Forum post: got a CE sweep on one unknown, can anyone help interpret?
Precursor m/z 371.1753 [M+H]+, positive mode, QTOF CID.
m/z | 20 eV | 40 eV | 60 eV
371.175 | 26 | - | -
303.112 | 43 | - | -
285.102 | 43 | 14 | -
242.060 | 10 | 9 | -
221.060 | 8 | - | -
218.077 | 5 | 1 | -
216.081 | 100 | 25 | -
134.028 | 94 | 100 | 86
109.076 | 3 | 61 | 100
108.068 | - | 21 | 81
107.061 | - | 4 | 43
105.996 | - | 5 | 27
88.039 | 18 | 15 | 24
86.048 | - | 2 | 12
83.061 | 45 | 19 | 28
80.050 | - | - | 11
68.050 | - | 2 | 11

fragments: 303.112 C11H19N4O4S+, 285.102 C11H17N4O3S+, 134.028 C4H8NO2S+, 109.076 C6H9N2+, 108.068 C6H8N2+, 107.061 C6H7N2+, 105.996 C2H4NO2S+, 88.039 C3H6NO2+
formula: C16H26N4O4S
smiles: C1CCCC1OCCNC(=O)N1CCS(=O)(=O)CC1c1cnn(C)c1
